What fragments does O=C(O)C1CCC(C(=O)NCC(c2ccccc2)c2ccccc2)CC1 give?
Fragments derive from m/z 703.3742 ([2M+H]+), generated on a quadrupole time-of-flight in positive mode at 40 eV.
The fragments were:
{109.063, 4} C7H9O+
{181.103, 18}
{198.125, 8}
{198.131, 18}
{334.179, 7} C22H24NO2+
{352.193, 100}
CCS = 282.8
